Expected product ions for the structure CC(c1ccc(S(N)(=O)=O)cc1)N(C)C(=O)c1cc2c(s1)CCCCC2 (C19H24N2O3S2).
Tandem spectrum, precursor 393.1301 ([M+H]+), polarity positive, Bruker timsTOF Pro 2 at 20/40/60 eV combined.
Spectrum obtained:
abundant, >30%: m/z 97.0107 [C5H5S+]	120.0812	153.0737 [C9H13S+]	179.0531 [C10H11OS+]	184.0434 [C8H10NO2S+]	210.0954 [C11H16NOS+]	393.1306 [C19H25N2O3S2+]
less abundant, 5-30%: m/z 103.0545 [C8H7+]	121.0681
